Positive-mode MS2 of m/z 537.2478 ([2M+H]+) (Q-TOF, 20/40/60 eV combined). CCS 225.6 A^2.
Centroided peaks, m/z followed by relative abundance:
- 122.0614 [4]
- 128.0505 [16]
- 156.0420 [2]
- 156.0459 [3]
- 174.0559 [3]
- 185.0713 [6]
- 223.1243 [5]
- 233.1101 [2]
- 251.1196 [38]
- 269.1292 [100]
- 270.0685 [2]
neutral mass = 268.1212
formula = C16H16N2O2
fragments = 269.1292 C16H17N2O2+, 251.1196 C16H15N2O+, 223.1243 C15H15N2+, 185.0713 C11H9N2O+, 128.0505 C9H6N+
groups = amide; alcohol; benzene ring; pyridine; pyrrolidine
smiles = O=C(c1nccc2ccccc12)N1CC(O)C2(CC2)C1
name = 5-(isoquinoline-1-carbonyl)-5-azaspiro[2.4]heptan-7-ol
